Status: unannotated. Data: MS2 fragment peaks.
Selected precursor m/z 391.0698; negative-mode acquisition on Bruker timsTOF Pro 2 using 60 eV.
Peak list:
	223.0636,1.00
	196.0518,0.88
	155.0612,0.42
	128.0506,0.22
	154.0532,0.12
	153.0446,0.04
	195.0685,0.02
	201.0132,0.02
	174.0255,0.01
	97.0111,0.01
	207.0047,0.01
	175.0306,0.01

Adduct [M-H]- -> M = 391.0698 + 1.0073 = 392.0771 Da
Formula: C20H16N4OS2, +1.3 ppm, RDBE 15 (one of 203 candidates at 10 ppm).
Explained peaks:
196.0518 C11H6N3O-, loss of C9H9NS2
155.0612 C10H7N2-, loss of C10H8N2OS2
154.0532 C10H6N2-, loss of C10H9N2OS2
153.0446 C10H5N2-, loss of C10H10N2OS2
Suggested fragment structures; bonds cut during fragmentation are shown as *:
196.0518 *NC(=O)c1ccccc1-c1cncnc1
155.0612 *c1ccccc1-c1cncnc1
154.0532 *c1ccccc1-c1cncnc1
153.0446 *c1ccccc1-c1cncnc1
What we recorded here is N-[5-methyl-4-(5-methylthiophen-2-yl)-1,3-thiazol-2-yl]-2-(pyrimidin-5-yl)benzamide, with formula C20H16N4OS2 and SMILES c1(NC(=O)c2ccccc2-c2cncnc2)nc(-c2ccc(C)s2)c(C)s1.
